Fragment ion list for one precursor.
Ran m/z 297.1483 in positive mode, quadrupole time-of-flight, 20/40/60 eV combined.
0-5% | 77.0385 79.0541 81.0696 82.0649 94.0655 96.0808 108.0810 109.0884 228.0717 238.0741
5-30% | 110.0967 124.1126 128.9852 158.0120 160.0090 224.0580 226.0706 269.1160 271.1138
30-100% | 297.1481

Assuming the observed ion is [M+H]+, M is 297.1483 - 1.0073 = 296.1410 Da.
Neutral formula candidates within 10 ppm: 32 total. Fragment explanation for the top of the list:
C14H21ClN4O +2.1 ppm, 77%
C13H21N4O2P +2.7 ppm, 77%
C12H20N6OS -3.1 ppm, 67%
C12H17FN6O2 +4.5 ppm, 71%
C15H16N6O +8.3 ppm, 66%
Equally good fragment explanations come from C14H21ClN4O and C13H21N4O2P. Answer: C14H21ClN4O, with +2.1 ppm error and RDBE 6.
Fragment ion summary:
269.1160 C12H18ClN4O+, loss of ethylene (C2H4)
224.0580 C10H11ClN3O+, loss of C4H11N
158.0120 C5H5ClN3O+, loss of C9H17N
128.9852 C4H2ClN2O+, loss of C10H20N2
110.0967 C7H12N+, loss of C7H10ClN3O
Cleaved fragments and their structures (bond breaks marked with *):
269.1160 *Oc1nc(N2CC3CCN(C)CC3C2)ncc1Cl
224.0580 *C1CN(c2ncc(Cl)c(OCC)n2)CC1*
128.9852 *Oc1nc(*)ncc1Cl
Structure: CCOc1nc(N2CC3CCN(C)CC3C2)ncc1Cl (C14H21ClN4O).
